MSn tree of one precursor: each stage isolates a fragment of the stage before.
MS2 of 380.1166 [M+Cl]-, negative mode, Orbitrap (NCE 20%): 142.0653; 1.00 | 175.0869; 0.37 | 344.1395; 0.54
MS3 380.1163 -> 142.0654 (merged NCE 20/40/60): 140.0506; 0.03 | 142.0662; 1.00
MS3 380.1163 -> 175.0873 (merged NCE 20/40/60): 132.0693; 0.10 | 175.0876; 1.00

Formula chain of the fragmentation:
C21H19ClN3O2- -(C11H11ClN2O2)-> C10H8N-
C21H19ClN3O2- -(C11H8ClNO)-> C10H11N2O-
{"formula": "C21H19N3O2", "smiles": "CC(=O)N1CCc2cc(NC(=O)Nc3cccc4ccccc34)ccc21"}
